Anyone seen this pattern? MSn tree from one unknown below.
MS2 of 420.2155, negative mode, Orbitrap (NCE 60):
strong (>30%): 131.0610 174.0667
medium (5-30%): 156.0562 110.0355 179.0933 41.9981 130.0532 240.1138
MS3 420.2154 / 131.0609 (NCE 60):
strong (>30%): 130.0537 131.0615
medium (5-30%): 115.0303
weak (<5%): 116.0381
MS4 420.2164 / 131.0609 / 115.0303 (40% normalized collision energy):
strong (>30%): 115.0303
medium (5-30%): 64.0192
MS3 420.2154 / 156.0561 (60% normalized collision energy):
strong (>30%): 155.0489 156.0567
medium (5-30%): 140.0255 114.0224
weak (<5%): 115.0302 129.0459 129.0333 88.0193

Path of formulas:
C22H26N7O2-, minus C14H19N5O2 gives C8H7N2-, minus CH4 gives C7H3N2-
C22H26N7O2-, minus C13H20N4O2 gives C9H6N3-
adduct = [M-H]-
formula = C22H27N7O2
smiles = Cc1nc2c(C(=O)NC3CCCN(c4cc(N5CCOCC5)ncn4)C3)cccc2[nH]1
